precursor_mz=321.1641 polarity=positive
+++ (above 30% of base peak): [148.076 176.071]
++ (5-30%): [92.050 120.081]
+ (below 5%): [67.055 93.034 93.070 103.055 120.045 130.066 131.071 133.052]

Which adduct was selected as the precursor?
[M+H]+
Possible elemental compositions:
C17H21F5 (+1.5 ppm), C17H24N2O2S (+3.0 ppm), C19H22F2O2 (-6.1 ppm); 35 CHNOPSFCl formulas within 10 ppm
Neutral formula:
C17H24N2O2S
What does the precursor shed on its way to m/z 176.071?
C7H15NS
RDBE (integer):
7
Q: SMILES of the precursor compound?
CCSC1CCCC1NC(=O)c1cccc(NC(=O)CC)c1
Which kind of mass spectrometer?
Bruker timsTOF Pro 2
Collision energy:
40 eV
Collision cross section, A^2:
180.4
